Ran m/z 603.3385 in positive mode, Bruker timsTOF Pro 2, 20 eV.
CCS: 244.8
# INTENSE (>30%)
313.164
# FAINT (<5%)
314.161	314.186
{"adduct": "[2M+Na]+", "formula": "C15H22N4O2", "rdbe": "7"}
